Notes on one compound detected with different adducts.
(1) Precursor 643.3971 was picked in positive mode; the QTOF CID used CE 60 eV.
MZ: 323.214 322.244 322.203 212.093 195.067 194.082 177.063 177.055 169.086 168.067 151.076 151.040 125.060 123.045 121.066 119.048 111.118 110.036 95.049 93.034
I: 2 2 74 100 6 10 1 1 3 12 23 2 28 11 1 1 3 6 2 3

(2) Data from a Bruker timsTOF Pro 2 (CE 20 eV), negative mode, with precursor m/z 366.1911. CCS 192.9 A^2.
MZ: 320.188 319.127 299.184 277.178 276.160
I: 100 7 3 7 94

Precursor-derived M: 321.1949 from 643.3971 as [2M+H]+; 321.1929 from 366.1911 as [M+HCOO]-.
{"formula": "C18H27NO4", "fragments": "from the [2M+H]+ precursor, 322.203 C18H28NO4+; 212.093 C10H14NO4+; 168.067 C8H10NO3+; 151.076 C9H11O2+; 125.060 C7H9O2+", "smiles": "COc1ccc(C(=O)NC2CCCCCCC2)cc1OCCO"}
